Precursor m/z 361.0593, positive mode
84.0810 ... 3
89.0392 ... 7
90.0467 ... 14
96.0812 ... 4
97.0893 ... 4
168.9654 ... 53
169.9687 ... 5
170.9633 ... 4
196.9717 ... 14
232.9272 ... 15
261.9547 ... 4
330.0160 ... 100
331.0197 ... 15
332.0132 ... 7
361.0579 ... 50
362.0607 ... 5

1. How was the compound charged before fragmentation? [M+H]+
2. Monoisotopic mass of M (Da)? 360.0507
3. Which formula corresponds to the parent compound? C14H21BrN2O2S
4. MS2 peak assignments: 330.0160 C13H17BrNO2S+, 232.9272 C7H6BrO2S+, 168.9654 C7H6Br+
5. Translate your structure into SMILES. CNCC1CCN(S(=O)(=O)c2cc(C)ccc2Br)CC1
6. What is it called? {[1-(2-bromo-5-methylbenzenesulfonyl)piperidin-4-yl]methyl}(methyl)amine
7. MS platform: Bruker timsTOF Pro 2
8. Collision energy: stepped 20/40/60 eV
9. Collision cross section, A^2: 169.6
